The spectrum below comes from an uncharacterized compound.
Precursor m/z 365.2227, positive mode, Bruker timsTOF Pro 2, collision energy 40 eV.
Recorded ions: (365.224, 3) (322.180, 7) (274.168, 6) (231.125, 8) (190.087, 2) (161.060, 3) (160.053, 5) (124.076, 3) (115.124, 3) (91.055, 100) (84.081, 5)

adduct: [M+H]+
diagnostic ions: 91.055 = benzyl/tropylium
formula: C23H28N2O2
rdbe: 11
name: 2-[4-(benzyloxy)phenyl]-N-methyl-N-[(1-methylazetidin-3-yl)methyl]cyclopropane-1-carboxamide
smiles: c1cc(C2CC2C(=O)N(C)CC2CN(C)C2)ccc1OCc1ccccc1
